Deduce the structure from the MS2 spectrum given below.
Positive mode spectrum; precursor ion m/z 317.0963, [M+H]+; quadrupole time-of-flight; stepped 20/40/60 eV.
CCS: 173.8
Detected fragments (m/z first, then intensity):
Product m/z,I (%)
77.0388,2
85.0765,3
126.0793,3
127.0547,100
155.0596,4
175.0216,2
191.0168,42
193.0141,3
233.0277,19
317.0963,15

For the [M+H]+ case the neutral comes to 317.0963 - 1.0073 = 316.0890 Da.
Accurate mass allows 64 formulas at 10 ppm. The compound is C16H16N2O3S (+2.7 ppm, 10 rings plus double bonds).
Fragment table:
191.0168 C10H7O2S+, loss of C6H10N2O
127.0547 C10H7+, loss of C6H10N2O3S
Formula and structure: C16H16N2O3S; CC(C)c1noc(CS(=O)(=O)c2ccc3ccccc3c2)n1
